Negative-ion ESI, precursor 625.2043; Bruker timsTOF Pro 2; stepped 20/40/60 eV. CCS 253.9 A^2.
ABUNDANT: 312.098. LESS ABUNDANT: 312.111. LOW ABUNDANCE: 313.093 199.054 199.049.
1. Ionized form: [2M-H]-
2. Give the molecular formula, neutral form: C16H15N3O4
3. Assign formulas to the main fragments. 312.098 C16H14N3O4-
4. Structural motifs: carboxylic acid, amide, benzene ring, pyrrolidine
5. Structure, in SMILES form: Cc1noc(C23CC(CN2C(=O)c2cccc(C(=O)O)c2)C3)n1
